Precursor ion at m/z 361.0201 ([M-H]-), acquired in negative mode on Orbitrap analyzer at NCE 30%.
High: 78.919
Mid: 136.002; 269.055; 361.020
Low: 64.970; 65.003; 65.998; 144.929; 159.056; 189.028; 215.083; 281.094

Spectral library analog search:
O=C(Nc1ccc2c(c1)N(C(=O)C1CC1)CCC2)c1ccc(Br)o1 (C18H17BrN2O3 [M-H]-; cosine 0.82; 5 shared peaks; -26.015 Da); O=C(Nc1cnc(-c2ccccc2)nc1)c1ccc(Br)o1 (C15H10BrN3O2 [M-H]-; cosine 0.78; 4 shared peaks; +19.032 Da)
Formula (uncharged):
C16H15BrN2O3
Any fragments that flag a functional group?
78.919 = bromide
Proposed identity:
5-bromo-N-[3-(2-oxopiperidin-1-yl)phenyl]furan-2-carboxamide
Structure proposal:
O=C(Nc1cccc(N2CCCCC2=O)c1)c1ccc(Br)o1
